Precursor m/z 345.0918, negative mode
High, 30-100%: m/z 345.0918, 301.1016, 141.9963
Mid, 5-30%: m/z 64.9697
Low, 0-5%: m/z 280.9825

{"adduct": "[M-H]-", "formula": "C17H18N2O4S", "fragments": "301.1016 C16H17N2O2S-; 141.9963 C5H4NO2S-; 64.9697 HO2S-", "neutral_losses": "CO2 (carbon dioxide) to 301.1016", "smiles": "O=C(O)c1cncc(S(=O)(=O)N2CCC(Cc3ccccc3)C2)c1", "instrument": "Orbitrap ID-X", "collision_energy": "NCE 20%"}
